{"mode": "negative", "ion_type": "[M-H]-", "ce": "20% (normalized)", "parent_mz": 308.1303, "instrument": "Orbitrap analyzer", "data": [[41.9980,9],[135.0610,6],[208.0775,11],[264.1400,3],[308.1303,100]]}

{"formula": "C16H20FNO4", "smiles": "CC(C)(C)OC(=O)N1CC(C(=O)O)C(c2cccc(F)c2)C1"}
